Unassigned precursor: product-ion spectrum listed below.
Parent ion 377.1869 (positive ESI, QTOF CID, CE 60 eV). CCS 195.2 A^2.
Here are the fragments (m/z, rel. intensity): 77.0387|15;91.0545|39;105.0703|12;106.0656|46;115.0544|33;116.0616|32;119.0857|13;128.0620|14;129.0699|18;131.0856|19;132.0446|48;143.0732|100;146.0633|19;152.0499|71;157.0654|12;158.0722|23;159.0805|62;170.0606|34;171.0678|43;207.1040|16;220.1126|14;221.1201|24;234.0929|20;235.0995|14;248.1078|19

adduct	[M+H]+
neutral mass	376.1787
precursor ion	C23H25N2O3+
fragments	171.0678 C11H9NO+, 170.0606 C11H8NO+, 159.0805 C11H11O+, 152.0499 C11H6N+, 143.0732 C10H9N+, 132.0446 C8H6NO+, 106.0656 C7H8N+, 91.0545 C7H7+
diagnostic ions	91.0545 = benzyl/tropylium
formula	C23H24N2O3
rdbe	13
groups	amide, lactam, benzene ring, furan
smiles	c1(CN2CCCC2=O)cccc(NC(=O)Cc2coc3c(C)c(C)ccc23)c1
